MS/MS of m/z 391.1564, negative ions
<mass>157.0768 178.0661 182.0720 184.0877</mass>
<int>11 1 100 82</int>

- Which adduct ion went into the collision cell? [M-H]-
- Neutral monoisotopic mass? 392.1637
- Possible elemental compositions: C25H20N4O (-0.1 ppm), C17H22ClFN8 (-0.8 ppm), C13H29FN2O8S (+2.1 ppm); 61 CHNOPSFCl formulas within 5 ppm
- From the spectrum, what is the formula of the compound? C25H20N4O
- Identify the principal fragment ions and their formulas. 184.0877 C11H10N3-, 182.0720 C11H8N3-, 157.0768 C10H9N2-
- Chemical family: Benzenoids / Fluorenes
- Top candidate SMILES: Cc1ncc(NC(=O)NC2c3ccccc3-c3ccccc32)c(-c2ccccc2)n1
- Name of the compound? TrkA-IN-1
- Which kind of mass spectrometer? Orbitrap ID-X
- Collision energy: 60% (normalized)
